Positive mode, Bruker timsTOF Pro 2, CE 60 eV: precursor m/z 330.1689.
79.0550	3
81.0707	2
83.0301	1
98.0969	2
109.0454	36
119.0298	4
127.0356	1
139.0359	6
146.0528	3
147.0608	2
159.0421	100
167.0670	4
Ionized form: [M+H]+. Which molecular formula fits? C17H22F3NO2. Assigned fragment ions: 167.0670 C10H9F2+, 159.0421 C8H6F3+, 139.0359 C8H5F2+. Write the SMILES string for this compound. CC1CC(C(=O)O)CCN1CCCc1ccc(C(F)(F)F)cc1.
